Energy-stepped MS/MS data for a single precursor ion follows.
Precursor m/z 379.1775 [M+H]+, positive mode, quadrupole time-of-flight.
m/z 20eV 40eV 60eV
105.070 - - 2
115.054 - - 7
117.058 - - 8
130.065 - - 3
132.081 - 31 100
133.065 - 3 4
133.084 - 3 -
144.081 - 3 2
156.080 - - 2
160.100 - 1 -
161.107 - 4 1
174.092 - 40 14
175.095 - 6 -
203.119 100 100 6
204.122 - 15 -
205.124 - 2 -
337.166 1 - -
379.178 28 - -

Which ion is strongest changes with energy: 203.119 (C12H15N2O+) at the low end, 132.081 (C9H10N+) at the high end.
Which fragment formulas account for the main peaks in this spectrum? 203.119 C12H15N2O+, 174.092 C11H12NO+, 132.081 C9H10N+
Which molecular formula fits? C21H22N4O3
Tentative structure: COc1ccccc1-c1nnc(CN2CCc3c(cccc3NC(C)=O)C2)o1
Structure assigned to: N-(2-{[5-(2-methoxyphenyl)-1,3,4-oxadiazol-2-yl]methyl}-1,2,3,4-tetrahydroisoquinolin-5-yl)acetamide
